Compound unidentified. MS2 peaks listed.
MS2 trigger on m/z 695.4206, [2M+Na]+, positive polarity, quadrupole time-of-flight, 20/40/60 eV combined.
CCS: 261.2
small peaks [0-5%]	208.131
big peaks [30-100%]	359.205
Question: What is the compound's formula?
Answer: C17H28N4O3
Question: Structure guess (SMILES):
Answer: N(CCc1cnn(C)c1)C(=O)N(CC1CCCO1)CC1CCCO1
